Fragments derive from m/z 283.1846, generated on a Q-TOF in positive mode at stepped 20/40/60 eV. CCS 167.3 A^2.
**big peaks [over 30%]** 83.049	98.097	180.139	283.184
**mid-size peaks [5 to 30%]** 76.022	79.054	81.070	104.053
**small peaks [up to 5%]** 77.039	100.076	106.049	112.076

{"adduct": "[M+H]+", "fragments": "180.139 C11H18NO+, 104.053 C4H10NS+, 98.097 C6H12N+, 83.049 C5H7O+, 81.070 C6H9+", "formula": "C15H26N2OS", "rdbe": "4", "smiles": "CC1CC1C(=O)NCC1(N2CCSCC2)CCCC1"}
